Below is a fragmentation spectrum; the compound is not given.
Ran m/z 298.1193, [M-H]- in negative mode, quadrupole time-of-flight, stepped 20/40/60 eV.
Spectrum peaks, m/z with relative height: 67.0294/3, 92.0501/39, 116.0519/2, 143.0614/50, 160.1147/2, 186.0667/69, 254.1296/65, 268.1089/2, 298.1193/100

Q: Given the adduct [M-H]-, what is the neutral mass? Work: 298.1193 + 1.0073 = 299.1266 Da.
The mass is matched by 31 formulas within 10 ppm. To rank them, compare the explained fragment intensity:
C16H17N3O3 -1.4 ppm, 100%
C10H18N7O2P +2.1 ppm, 100%
C9H14FN9O2 +3.8 ppm, 100%
C14H22NO4P -6.9 ppm, 99%
Result: C16H17N3O3 (-1.4 ppm, RDBE 10). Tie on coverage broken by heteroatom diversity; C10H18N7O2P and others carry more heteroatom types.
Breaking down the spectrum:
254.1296 C15H16N3O-, loss of carbon dioxide (CO2)
186.0667 C10H8N3O-, loss of C6H8O2
143.0614 C9H7N2-, loss of C7H9NO3
92.0501 C6H6N-, loss of C10H10N2O3
Fragment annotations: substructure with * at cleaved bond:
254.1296 *C1(C)CCN(C(=O)c2cncn2-c2ccccc2)C1
186.0667 *N(*)C(=O)c1cncn1-c1ccccc1
143.0614 *c1cncn1-c1ccccc1
The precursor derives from 3-methyl-1-(1-phenyl-1H-imidazole-5-carbonyl)pyrrolidine-3-carboxylic acid (C16H17N3O3), SMILES CC1(C(=O)O)CCN(C(=O)c2cncn2-c2ccccc2)C1.
